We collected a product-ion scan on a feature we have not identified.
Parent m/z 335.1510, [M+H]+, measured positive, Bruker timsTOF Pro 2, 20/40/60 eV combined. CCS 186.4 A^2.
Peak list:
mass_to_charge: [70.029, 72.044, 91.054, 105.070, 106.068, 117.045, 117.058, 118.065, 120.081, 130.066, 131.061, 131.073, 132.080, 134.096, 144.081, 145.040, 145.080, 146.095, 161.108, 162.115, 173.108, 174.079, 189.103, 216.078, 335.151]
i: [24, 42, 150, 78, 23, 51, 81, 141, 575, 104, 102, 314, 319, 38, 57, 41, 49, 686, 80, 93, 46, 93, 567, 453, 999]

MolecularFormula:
C19H18N4O2
In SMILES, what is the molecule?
c1ccc(NC(=O)C(=O)N2CCN(C)c3ccccc3C2)cc1C#N
